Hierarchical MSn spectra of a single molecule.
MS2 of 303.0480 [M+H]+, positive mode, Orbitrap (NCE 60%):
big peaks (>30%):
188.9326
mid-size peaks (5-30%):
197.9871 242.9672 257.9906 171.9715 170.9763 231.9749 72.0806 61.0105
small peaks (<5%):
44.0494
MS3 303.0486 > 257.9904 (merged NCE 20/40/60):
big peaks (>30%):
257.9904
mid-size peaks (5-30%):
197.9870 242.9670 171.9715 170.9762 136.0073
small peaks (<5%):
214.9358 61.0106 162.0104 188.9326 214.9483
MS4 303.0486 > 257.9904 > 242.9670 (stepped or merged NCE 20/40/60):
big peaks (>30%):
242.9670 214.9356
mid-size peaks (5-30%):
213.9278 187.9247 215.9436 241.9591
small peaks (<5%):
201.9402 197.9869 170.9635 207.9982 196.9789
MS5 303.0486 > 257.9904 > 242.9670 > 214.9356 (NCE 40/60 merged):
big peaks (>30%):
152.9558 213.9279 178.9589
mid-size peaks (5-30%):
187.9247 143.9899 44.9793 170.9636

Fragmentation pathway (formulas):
C13H17Cl2N2S+ -(C2H7N)-> C11H10Cl2NS+ -(CH3)-> C10H7Cl2NS+ -(C2H4)-> C8H3Cl2NS+
formula: C13H16Cl2N2S
smiles: CCN1CCN(C(=S)c2ccc(Cl)c(Cl)c2)CC1
